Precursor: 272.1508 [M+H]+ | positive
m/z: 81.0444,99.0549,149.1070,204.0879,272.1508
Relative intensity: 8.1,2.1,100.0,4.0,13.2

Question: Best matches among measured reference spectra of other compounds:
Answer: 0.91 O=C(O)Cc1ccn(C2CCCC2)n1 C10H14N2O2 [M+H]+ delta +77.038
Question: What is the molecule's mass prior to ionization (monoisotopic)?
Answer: 271.1433
Question: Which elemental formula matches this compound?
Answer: C14H17N5O
Question: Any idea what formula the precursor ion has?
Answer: C14H18N5O+
Question: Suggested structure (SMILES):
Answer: O=C(NCc1ccn(C2CCCC2)n1)c1cncnc1
Question: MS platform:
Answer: Orbitrap ID-X
Question: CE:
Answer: NCE 20
